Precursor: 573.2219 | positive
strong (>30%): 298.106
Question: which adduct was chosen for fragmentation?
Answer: [2M+Na]+
Question: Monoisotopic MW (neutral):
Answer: 275.1158
Question: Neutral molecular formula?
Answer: C15H17NO4
Question: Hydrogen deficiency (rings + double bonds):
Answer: 8
Question: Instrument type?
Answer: Bruker timsTOF Pro 2
Question: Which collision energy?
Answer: 20 eV
Question: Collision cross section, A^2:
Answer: 221.3
